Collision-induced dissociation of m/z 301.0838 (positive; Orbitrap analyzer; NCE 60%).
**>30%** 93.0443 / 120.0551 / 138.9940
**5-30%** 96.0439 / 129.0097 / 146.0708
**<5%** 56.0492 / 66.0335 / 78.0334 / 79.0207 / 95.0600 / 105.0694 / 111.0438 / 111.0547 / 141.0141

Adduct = [M+H]+
Formula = C15H13ClN4O
Groups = amide, benzene ring, pyridine, aryl chloride
Smiles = CC(NC(=O)c1ccc(Cl)cc1)c1nnc2ccccn12
